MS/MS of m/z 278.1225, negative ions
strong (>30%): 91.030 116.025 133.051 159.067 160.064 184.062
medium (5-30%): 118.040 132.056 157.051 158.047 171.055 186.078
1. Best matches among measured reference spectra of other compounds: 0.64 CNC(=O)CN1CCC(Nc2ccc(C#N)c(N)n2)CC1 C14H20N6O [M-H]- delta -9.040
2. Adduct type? [M-H]-
3. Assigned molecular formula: C13H15F2N5
4. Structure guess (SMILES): Nc1ccc2c(NC3CCC(F)(F)CC3)ncnc2n1
5. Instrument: Bruker timsTOF Pro 2
6. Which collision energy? 60 eV
7. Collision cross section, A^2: 163.6
